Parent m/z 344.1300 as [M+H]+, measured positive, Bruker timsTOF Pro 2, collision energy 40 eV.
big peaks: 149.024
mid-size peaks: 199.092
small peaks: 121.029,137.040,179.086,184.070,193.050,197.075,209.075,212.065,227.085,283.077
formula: C19H18FNO4
groups: amide, benzene ring, morpholine, aryl fluoride
smiles: Cc1cc(C2CN(C(=O)c3cccc4c3OCO4)CCO2)ccc1F
